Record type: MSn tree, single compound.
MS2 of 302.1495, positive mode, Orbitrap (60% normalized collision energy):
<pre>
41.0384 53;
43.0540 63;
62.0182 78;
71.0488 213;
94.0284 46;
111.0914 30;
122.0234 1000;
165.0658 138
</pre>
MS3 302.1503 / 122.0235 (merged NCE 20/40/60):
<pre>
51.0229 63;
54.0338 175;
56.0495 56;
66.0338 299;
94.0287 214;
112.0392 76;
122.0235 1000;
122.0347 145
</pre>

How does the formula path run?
C16H20N3O3+, minus C10H16N2O gives C6H4NO2+
1. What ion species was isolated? [M+H]+
2. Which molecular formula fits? C16H19N3O3
3. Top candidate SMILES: n1(CCNC(=O)c2ccc(OC3CCOC3)nc2)cccc1
